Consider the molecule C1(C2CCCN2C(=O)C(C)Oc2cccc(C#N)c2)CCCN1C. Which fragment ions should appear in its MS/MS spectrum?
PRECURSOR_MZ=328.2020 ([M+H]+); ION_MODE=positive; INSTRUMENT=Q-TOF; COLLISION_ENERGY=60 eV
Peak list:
146.060 8 C9H8NO+
126.092 8 C7H12NO+
124.113 16 C8H14N+
118.066 9 C8H8N+
116.050 6 C8H6N+
110.097 28 C7H12N+
102.034 9 C7H4N+
96.081 9 C6H10N+
91.055 11 C7H7+
84.081 100 C5H10N+
82.066 12 C5H8N+
79.055 7 C6H7+
Collision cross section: 174.1
